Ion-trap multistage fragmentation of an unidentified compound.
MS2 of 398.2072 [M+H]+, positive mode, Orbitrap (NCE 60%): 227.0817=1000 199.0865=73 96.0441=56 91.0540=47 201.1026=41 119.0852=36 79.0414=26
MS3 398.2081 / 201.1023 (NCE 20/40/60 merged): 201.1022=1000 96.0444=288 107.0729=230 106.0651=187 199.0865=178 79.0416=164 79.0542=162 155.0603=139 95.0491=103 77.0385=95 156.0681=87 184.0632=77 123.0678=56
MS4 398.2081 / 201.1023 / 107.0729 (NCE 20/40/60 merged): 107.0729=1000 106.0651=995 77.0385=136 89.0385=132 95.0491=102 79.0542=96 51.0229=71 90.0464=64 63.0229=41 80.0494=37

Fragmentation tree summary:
C22H28N3O4+, minus C10H15NO3 gives C12H13N2O+, minus C5H4NO gives C7H9N+
Elemental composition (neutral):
C22H27N3O4
Identify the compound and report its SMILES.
Cc1cc(Oc2ccncc2)ccc1NC(=O)NCC12CCC(CO)(CC1)OC2
